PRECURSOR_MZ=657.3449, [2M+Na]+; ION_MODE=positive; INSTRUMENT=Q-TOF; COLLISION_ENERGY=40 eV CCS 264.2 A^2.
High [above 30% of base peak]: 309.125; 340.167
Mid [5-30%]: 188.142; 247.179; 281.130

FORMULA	C14H27N3O3S
PRECURSOR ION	C28H54N6NaO6S2+
FRAGMENTS	247.179 C13H24N2NaO+, 188.142 C11H19NNa+
GROUPS	amide, sulfonamide, pyrrolidine
SMILES	CNS(=O)(=O)NCC(=O)N1CCCC1CC1CCCCC1
